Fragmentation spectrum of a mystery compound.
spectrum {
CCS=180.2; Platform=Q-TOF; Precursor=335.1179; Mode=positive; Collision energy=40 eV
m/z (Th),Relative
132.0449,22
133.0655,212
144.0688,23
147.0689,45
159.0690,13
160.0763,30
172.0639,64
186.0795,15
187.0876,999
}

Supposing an [M+H]+ ion, M works out to 335.1179 - 1.0073 = 334.1106 Da.
There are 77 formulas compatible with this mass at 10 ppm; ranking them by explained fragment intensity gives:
C23H14N2O 0.0 ppm, 100%
C15H15F5N2O +0.5 ppm, 100%
C15H18N4O3S +2.0 ppm, 100%
Explained-intensity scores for C15H18N4O3S and C23H14N2O are indistinguishable; the molecular formula is C15H18N4O3S (+2.0 ppm, RDBE 9).
Formulas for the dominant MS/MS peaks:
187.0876 C11H11N2O+, loss of C4H8N2O2S
172.0639 C10H8N2O+, loss of C5H11N2O2S
Fragmentation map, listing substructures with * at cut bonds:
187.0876 *Cc1nc(-c2ccc(OC)cc2)c[nH]1
172.0639 *c1nc(-c2ccc(OC)cc2)c[nH]1
The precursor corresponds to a C15H18N4O3S species with structure O(C)c1ccc(-c2c[nH]c(CNS(=O)(=O)CCCC#N)n2)cc1.
